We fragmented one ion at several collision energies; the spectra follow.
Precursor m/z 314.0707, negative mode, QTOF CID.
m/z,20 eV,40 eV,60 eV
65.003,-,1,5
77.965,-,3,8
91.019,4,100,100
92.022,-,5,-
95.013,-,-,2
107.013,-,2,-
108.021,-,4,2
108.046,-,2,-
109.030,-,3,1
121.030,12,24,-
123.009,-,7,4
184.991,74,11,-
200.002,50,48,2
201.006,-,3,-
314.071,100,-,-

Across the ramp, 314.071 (C13H16NO6S-) is the base peak at the low end and 91.019 (C6H3O-) at the high end.
- Adduct: [M-H]-
- MS2 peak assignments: 200.002 C7H6NO4S-; 184.991 C7H5O4S-; 121.030 C7H5O2-; 91.019 C6H3O-
- Give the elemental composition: C13H17NO6S
- Candidate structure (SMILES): CC(C)CC(NS(=O)(=O)c1cccc2c1OCO2)C(=O)O
- What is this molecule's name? (2R)-2-(1,3-dioxaindane-4-sulfonamido)-4-methylpentanoic acid
